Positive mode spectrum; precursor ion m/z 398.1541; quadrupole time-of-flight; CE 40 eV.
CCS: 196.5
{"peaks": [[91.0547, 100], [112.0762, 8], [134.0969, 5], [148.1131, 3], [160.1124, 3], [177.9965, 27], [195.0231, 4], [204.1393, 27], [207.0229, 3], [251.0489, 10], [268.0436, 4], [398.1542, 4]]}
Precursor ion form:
[M+H]+
Elemental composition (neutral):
C21H23N3O3S
Deduced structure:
c1(CN2CCCOC(CNC(=O)c3csc(-c4ccoc4)n3)C2)ccccc1
